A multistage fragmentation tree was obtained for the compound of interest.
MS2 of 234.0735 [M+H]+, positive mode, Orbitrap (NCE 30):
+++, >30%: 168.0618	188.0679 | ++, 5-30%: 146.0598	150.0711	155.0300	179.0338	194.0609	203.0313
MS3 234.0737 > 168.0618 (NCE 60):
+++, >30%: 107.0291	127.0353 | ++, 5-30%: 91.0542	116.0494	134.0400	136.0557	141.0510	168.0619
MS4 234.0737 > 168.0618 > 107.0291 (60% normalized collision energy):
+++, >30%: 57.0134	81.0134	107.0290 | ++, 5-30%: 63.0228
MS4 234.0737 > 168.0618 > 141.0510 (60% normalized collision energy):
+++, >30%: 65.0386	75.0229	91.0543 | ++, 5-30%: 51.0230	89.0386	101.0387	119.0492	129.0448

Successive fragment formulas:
C10H11F3NO2+ -(CH3FO2)-> C9H8F2N+ -(C2H4FN)-> C7H4F+
C10H11F3NO2+ -(CH3FO2)-> C9H8F2N+ -(CHN)-> C8H7F2+
FORMULA: C10H10F3NO2
NAME: 2-(methylamino)-2-[2-(trifluoromethyl)phenyl]acetic acid
SMILES: CNC(C(=O)O)c1ccccc1C(F)(F)F
